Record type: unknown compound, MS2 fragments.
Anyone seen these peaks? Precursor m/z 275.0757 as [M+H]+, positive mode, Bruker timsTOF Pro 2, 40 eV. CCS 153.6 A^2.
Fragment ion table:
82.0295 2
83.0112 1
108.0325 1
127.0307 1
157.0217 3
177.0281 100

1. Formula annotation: C10H9F3N4O2
2. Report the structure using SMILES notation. o1ccc(CNC(=O)c2ccn(CC(F)(F)F)n2)n1
